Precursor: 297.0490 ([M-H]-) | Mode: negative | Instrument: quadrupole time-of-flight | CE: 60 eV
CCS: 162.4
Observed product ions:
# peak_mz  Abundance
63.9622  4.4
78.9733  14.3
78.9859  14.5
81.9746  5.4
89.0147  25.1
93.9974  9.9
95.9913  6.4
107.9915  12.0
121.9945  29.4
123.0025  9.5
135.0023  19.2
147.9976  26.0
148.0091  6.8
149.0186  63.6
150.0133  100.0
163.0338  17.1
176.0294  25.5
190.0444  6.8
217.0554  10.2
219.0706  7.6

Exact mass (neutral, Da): 298.0558. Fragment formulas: 150.0133 C6H4N3S-, 149.0186 C7H5N2S-, 147.9976 C6H2N3S-. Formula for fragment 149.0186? C7H5N2S-. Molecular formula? C11H14N4O2S2. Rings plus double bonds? 7. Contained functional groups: aniline nitrogen; sulfonamide; pyrrolidine; thiophene; pyrimidine. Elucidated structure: c12ncnc(NC3CCN(S(C)(=O)=O)C3)c1ccs2.
